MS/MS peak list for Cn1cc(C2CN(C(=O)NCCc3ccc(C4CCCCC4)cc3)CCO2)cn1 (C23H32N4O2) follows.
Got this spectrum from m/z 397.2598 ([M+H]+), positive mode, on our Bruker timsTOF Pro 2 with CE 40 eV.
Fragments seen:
168.114 100 C8H14N3O+
125.071 37 C6H9N2O+
123.079 25
109.076 13 C6H9N2+
187.148 10 C14H19+
127.087 7 C6H11N2O+
86.061 6 C4H8NO+
105.070 6 C8H9+
150.103 5 C8H12N3+
95.061 5 C5H7N2+
